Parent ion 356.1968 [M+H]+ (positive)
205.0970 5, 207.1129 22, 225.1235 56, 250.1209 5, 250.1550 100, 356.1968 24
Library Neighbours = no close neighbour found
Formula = C20H25N3O3
Precursor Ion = C20H26N3O3+
Fragments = 250.1550 C13H20N3O2+, 207.1129 C11H15N2O2+, 205.0970 C11H13N2O2+
Smiles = CCn1nc(C(=O)N2CCOc3ccccc3C2)c2c1C(C)OC(C)C2
Instrument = Orbitrap ID-X
Collision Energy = NCE 20
